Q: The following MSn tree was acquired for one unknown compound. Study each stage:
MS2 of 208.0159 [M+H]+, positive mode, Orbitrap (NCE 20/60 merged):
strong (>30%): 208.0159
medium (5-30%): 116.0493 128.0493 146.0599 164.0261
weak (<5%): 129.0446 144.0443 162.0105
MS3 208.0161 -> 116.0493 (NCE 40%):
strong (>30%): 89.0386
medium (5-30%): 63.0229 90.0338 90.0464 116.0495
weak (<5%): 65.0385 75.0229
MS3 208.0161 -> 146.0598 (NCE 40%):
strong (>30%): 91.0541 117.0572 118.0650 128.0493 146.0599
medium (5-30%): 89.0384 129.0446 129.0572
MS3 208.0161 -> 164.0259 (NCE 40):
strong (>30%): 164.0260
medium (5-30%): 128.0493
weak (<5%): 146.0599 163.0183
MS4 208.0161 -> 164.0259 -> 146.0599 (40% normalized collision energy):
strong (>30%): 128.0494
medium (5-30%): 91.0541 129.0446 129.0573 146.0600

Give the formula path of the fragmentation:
C10H7ClNO2+ -(CO2)-> C9H7ClN+
Give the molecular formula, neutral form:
C10H6ClNO2
Proposed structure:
O=C(O)c1ccc(Cl)c2ncccc12
Can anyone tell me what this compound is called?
8-chloroquinoline-5-carboxylic acid
